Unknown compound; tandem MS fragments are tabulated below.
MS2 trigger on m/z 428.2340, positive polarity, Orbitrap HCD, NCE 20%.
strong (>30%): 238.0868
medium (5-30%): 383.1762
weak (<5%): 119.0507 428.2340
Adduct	[M+H]+
Formula	C27H29N3O2
Name	Mozavaptan
Smiles	Cc1ccccc1C(=O)Nc1ccc(C(=O)N2CCCC(N(C)C)c3ccccc32)cc1
